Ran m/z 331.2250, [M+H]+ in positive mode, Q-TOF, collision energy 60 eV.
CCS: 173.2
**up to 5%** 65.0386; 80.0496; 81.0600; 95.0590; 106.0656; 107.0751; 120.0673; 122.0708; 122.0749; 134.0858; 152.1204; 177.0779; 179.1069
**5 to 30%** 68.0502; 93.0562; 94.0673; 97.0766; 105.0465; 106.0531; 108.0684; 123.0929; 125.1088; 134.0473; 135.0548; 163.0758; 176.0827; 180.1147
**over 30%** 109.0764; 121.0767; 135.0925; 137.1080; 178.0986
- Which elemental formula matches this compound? C17H26N6O
- Structure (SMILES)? CCn1nc(C)c(CNC(=O)NCc2ccc(N(C)C)nc2)c1C
